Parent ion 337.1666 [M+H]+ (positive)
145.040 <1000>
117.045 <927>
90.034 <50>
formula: C19H20N4O2
fragments: 145.040 C8H5N2O+, 117.045 C7H5N2+, 90.034 C6H4N+
smiles: CN(C)CC1CN(C(=O)c2cc3cccn3cn2)c2ccccc2O1
instrument: Bruker timsTOF Pro 2
collision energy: 40 eV
ccs: 175.2
